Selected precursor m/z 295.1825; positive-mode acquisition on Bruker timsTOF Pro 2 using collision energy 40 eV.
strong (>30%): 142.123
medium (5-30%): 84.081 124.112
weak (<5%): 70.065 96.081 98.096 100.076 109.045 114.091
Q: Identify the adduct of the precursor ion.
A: [M+H]+
Q: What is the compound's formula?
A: C16H23FN2O2
Q: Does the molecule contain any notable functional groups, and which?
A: amide; tertiary amine; benzene ring; morpholine; aryl fluoride
Q: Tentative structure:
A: CC(C(=O)NCc1ccccc1F)N1CC(C)OC(C)C1
